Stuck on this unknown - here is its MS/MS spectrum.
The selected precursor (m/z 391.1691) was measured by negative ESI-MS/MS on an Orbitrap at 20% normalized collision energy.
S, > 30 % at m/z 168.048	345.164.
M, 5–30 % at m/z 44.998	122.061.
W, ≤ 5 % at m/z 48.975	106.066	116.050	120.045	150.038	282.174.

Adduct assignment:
[M+HCOO]-
Elemental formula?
C19H26N2O2S
Putative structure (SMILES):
C[S+]([O-])Cc1ccccc1NC(=O)NC1CC2CC1C1CCCC21
